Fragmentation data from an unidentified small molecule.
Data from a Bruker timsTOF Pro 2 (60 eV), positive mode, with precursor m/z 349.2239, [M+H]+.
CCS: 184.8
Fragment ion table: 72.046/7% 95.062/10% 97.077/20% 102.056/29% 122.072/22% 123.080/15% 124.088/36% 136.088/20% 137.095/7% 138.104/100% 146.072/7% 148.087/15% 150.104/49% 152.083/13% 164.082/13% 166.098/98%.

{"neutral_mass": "348.2161", "precursor_ion": "C18H29N4O3+", "fragments": "166.098 C8H12N3O+; 150.104 C8H12N3+; 138.104 C7H12N3+; 124.088 C6H10N3+; 102.056 C4H8NO2+", "formula": "C18H28N4O3", "rdbe": "7", "groups": "amide, morpholine, pyrimidine", "smiles": "CN(C)c1nccc(C2CN(C(=O)COC3CCCCC3)CCO2)n1"}
